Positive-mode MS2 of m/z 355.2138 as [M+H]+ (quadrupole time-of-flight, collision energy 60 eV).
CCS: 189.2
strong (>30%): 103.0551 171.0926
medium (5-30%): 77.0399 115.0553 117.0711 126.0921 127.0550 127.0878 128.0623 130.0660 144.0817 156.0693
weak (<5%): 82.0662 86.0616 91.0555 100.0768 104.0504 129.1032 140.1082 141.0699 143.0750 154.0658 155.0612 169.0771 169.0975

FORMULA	C20H26N4O2
SMILES	Cc1nn(CC(=O)N2CCC(N3CCOCC3)C2)cc1-c1ccccc1
